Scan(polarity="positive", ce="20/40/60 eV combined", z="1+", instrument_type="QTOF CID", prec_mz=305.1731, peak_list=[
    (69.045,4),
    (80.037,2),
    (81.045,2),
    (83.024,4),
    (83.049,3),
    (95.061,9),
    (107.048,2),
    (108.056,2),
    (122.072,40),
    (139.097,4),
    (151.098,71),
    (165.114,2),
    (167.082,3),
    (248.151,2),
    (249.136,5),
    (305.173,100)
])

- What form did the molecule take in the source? [M+H]+
- Mass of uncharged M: 304.1648
- State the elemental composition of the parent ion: C14H21N6O2+
- Assigned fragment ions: 151.098 C7H11N4+, 122.072 C6H8N3+, 95.061 C5H7N2+
- Give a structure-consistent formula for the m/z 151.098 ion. C7H11N4+
- What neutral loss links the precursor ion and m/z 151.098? C7H10N2O2
- What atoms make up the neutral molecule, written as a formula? C14H20N6O2
- What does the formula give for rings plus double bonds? 8
- Detected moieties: aniline nitrogen, pyrimidine
- Which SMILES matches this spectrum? CN(C)c1nccc(NCC2CCOC2c2nc(C)no2)n1
- Common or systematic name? N2,N2-dimethyl-N4-{[(2S,3S)-2-(3-methyl-1,2,4-oxadiazol-5-yl)oxolan-3-yl]methyl}pyrimidine-2,4-diamine
